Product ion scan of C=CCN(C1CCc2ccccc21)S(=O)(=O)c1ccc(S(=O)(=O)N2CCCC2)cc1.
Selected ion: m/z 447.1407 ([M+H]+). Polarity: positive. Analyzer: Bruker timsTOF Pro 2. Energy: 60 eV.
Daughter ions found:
big peaks (above 30% of base peak): m/z 70.0660 [C4H8N+], 115.0546 [C9H7+], 117.0702 [C9H9+]
mid-size peaks (5-30%): m/z 75.0240 [C6H3+], 91.0551 [C7H7+], 116.0605 [C9H8+], 128.0618 [C10H8+], 129.0707 [C10H9+], 132.0809 [C9H10N+], 132.0844, 156.0812 [C11H10N+], 165.0697, 170.0966 [C12H12N+], 172.1133 [C12H14N+], 225.0700
small peaks (below 5%): m/z 77.0393 [C6H5+], 130.0803, 131.0736 [C9H9N+], 147.1098, 153.0696 [C12H9+]
Ion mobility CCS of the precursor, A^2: 204.7
